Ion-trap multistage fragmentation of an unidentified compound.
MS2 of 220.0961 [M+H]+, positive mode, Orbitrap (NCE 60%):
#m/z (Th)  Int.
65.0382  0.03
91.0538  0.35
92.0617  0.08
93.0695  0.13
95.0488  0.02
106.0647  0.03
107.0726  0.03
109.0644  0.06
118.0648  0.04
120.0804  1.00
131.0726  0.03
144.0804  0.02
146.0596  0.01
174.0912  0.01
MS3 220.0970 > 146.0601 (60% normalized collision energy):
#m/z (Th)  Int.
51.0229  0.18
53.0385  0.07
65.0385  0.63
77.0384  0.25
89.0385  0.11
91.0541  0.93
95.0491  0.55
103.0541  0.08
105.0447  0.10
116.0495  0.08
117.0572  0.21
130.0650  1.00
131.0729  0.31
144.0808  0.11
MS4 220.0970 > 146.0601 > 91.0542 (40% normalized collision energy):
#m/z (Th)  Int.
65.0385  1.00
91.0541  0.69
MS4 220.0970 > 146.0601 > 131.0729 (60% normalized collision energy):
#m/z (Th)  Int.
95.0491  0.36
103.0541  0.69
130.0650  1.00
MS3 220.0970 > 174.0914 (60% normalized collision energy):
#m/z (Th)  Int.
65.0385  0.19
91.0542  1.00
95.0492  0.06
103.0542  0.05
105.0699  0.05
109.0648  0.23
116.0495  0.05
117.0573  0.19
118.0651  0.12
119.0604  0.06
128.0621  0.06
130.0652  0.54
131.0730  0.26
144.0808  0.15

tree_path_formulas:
C12H14NO3+ -(C3H6O2)-> C9H8NO+ -(C2HNO)-> C7H7+
C12H14NO3+ -(CH2O2)-> C11H12NO+
1. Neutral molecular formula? C12H13NO3
2. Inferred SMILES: C1(=O)CC(C(=O)O)CN1c1cccc(C)c1
